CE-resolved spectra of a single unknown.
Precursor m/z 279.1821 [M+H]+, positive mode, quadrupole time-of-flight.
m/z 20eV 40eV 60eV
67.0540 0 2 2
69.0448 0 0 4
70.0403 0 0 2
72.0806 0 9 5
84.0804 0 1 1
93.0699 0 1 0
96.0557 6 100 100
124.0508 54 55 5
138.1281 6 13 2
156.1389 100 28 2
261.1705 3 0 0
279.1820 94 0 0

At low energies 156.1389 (C9H18NO+) dominates the spectrum; 96.0557 (C4H6N3+) does so at high energies.
Assign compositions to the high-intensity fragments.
156.1389 C9H18NO+, 138.1281 C9H16N+, 124.0508 C5H6N3O+, 96.0557 C4H6N3+
Based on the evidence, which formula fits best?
C14H22N4O2
Enter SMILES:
CC1(C)CN(C(=O)CCc2nnc[nH]2)C2CCCC2O1
Compound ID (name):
1-[(4aR,7aR)-2,2-dimethyl-octahydrocyclopenta[b][1,4]oxazin-4-yl]-3-(4H-1,2,4-triazol-3-yl)propan-1-one
